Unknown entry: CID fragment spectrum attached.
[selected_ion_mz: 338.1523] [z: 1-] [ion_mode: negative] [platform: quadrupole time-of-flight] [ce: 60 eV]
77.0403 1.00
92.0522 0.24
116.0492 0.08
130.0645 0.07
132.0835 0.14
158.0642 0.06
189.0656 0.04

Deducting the [M-H]- adduct from the precursor gives 338.1523 + 1.0073 = 339.1596 Da.
10 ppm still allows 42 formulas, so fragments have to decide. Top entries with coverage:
C19H21N3O3 +3.8 ppm, 98%
C16H25N3O3S -6.2 ppm, 100%
C14H21F4N3O2 +7.6 ppm, 100%
C12H18FN9O2 +8.3 ppm, 100%
Result: C19H21N3O3 (+3.8 ppm, RDBE 11). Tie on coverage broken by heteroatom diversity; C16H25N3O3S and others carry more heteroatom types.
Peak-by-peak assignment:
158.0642 C10H8NO-, loss of C9H12N2O2
132.0835 C9H10N-, loss of C10H10N2O3
92.0522 C6H6N-, loss of C13H14N2O3
77.0403 C6H5-, loss of C13H15N3O3
Answer: 4-benzyl-5-oxo-N-[2-(pyridin-3-yl)ethyl]morpholine-3-carboxamide; C19H21N3O3; O=C(NCCc1cccnc1)C1COCC(=O)N1Cc1ccccc1
